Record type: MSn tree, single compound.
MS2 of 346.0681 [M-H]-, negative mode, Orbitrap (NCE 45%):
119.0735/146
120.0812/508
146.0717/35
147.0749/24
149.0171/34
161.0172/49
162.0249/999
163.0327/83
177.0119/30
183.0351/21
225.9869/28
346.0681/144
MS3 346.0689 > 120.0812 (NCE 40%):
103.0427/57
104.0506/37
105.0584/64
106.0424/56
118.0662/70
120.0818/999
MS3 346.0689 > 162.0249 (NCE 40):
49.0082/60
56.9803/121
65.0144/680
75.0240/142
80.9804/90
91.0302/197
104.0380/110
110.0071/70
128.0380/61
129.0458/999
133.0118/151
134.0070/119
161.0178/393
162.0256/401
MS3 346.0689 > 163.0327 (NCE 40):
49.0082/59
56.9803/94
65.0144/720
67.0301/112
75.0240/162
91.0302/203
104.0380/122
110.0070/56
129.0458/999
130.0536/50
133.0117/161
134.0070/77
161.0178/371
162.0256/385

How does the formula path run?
C16H16N3O2S2- -(C8H6N2O2S2)-> C8H10N-
C16H16N3O2S2- -(C8H10NO2S)-> C8H6N2S-
C16H16N3O2S2- -(C8H9NO2S)-> C8H7N2S-
1. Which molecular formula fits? C16H17N3O2S2
2. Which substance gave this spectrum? N-(4-ethylphenyl)-2-methyl-5-(1H-pyrazol-5-yl)thiophene-3-sulfonamide
3. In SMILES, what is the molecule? CCc1ccc(NS(=O)(=O)c2cc(-c3ccn[nH]3)sc2C)cc1
